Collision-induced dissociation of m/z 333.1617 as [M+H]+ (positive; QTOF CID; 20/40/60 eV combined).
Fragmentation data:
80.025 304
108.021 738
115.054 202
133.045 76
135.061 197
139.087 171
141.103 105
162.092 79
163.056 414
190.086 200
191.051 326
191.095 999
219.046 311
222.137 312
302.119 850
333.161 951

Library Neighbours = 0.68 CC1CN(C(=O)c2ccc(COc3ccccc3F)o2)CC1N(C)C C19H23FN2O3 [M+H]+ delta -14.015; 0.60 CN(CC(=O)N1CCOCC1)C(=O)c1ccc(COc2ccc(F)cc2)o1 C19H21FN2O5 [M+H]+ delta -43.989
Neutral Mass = 332.1536
Formula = C18H21FN2O3
Smiles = CNC1CCCN(C(=O)c2ccc(COc3ccc(F)cc3)o2)C1
Name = 1-{5-[(4-fluorophenoxy)methyl]furan-2-carbonyl}-N-methylpiperidin-3-amine
